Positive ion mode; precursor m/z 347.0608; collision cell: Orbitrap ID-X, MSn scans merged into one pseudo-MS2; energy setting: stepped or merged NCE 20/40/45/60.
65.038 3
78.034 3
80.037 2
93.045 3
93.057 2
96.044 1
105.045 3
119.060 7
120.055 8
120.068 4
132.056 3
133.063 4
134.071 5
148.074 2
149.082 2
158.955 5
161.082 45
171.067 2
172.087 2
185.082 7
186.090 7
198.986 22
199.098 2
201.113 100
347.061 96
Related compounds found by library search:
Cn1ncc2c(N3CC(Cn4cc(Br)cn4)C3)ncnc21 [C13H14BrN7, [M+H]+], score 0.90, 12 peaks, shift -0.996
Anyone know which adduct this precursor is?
[M+H]+
Formula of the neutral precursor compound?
C14H15BrN6
Identify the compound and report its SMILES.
Cn1c(N2CC(Cn3cc(Br)cn3)C2)nc2cccnc21
